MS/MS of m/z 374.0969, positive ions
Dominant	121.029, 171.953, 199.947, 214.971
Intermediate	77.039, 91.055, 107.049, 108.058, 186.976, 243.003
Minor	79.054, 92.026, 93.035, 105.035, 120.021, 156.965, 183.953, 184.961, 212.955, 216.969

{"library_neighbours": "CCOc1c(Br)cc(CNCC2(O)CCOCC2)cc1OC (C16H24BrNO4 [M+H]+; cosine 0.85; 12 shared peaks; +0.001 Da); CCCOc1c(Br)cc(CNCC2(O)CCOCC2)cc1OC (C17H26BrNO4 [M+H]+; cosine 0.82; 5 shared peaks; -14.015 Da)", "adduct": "[M+H]+", "neutral_mass": "373.0889", "formula": "C16H24BrNO4", "smiles": "CCOc1cc(CNCC2(O)CCOCC2)cc(Br)c1OC", "name": "4-({[(3-bromo-5-ethoxy-4-methoxyphenyl)methyl]amino}methyl)oxan-4-ol", "instrument": "Bruker timsTOF Pro 2", "collision_energy": "60 eV", "ccs": "186.6"}
